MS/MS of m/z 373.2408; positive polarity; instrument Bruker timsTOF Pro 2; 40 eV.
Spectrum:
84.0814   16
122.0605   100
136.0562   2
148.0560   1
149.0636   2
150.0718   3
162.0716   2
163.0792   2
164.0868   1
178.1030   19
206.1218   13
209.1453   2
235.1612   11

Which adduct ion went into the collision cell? [M+H]+. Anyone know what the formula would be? C21H29FN4O. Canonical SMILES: CCN1CCN(c2ccc(F)cc2C(C)NC(=O)c2ccn(C)c2C)CC1.
